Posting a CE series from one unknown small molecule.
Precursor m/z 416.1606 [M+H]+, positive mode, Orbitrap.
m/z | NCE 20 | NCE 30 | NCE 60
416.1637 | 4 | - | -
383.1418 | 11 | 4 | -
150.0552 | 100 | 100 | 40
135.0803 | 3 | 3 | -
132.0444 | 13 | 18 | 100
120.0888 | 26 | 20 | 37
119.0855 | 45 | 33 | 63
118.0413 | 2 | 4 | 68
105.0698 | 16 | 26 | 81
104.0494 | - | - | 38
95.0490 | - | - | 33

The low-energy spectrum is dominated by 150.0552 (C8H8NO2+), the high-energy spectrum by 132.0444 (C8H6NO+).
fragments: 150.0552 C8H8NO2+, 132.0444 C8H6NO+, 118.0413 C8H6O+, 105.0698 C8H9+, 104.0494 C7H6N+
formula: C24H21N3O4
smiles: O=C(NO)c1ccc(Cn2c(=O)n(CCc3ccccc3)c(=O)c3ccccc32)cc1
